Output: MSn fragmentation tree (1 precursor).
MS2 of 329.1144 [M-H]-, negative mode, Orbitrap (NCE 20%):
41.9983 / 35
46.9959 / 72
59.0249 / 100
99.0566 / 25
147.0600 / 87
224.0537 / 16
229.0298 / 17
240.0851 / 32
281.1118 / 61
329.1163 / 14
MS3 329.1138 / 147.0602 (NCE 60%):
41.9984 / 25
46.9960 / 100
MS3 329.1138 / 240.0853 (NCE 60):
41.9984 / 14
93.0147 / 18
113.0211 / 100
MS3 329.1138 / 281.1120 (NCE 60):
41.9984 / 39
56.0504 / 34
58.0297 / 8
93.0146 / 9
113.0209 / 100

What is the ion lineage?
C15H19F2N2O2S-, minus C10H8F2O gives C5H11N2OS-
C15H19F2N2O2S-, minus CHFO gives C14H18FN2OS-
FORMULA: C15H20F2N2O2S
SMILES: CSCC(C)NC(=O)NC1CCOC1c1ccc(F)c(F)c1
